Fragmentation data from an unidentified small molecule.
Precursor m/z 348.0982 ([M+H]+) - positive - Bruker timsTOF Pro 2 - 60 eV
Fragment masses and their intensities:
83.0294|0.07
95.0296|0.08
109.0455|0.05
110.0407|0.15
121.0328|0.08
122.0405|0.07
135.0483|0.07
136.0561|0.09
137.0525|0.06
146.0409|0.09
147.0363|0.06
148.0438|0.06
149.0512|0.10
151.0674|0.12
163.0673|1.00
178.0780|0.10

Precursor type [M+H]+; M(neutral) = 348.0982 - 1.0073 = 347.0909 Da.
Exam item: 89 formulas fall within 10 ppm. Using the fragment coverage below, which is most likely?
C17H15F2N3OS +1.5 ppm, 100%
C16H14FN3O5 -2.4 ppm, 100%
C12H10F5N7 -2.5 ppm, 100%
The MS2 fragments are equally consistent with C17H15F2N3OS and with C12H10F5N7; C17H15F2N3OS is the formula (+1.5 ppm, RDBE 11).
Explained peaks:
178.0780 C9H9FN3+, loss of C8H7FOS
149.0512 C8H6FN2+, loss of C9H10FNOS
95.0296 C6H4F+, loss of C11H12FN3OS
Fragment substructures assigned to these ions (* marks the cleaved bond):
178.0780 *NCc1nc2cc(F)ccc2n1C
149.0512 *c1nc2cc(F)ccc2n1C
95.0296 *c1ccc(F)cc1
The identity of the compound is Cn1c(CNC(=O)CSc2ccc(F)cc2)nc2cc(F)ccc21, formula C17H15F2N3OS.
